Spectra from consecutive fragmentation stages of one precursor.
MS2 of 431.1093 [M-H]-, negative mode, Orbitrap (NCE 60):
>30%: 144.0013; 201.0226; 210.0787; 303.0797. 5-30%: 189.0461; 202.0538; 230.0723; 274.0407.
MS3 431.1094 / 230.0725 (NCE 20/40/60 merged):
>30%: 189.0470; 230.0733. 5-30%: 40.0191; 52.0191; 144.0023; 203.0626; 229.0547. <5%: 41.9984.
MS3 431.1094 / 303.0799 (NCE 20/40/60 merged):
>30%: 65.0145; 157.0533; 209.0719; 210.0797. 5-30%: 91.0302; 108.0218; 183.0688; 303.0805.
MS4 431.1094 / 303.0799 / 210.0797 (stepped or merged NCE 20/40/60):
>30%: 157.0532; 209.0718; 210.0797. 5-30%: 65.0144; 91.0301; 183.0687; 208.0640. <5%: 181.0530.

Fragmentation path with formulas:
C21H18ClF2N4O2-, minus C6H10ClF2NO2 gives C15H8N3-
1. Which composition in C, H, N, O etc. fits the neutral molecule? C21H19ClF2N4O2
2. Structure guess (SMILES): O=C(CN1CCC2(CC1)N=C(c1cccc(F)c1)C(=O)N2)Nc1ccc(F)c(Cl)c1
